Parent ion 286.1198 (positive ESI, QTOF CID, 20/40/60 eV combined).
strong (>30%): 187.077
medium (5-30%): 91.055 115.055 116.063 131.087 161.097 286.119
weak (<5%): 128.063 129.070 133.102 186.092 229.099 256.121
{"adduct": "[M+H]+", "formula": "C15H15N3O3", "smiles": "Cc1cc2oc(C(=O)Nc3nonc3C)c(C)c2cc1C", "name": "3,5,6-trimethyl-N-(4-methyl-1,2,5-oxadiazol-3-yl)-1-benzofuran-2-carboxamide"}
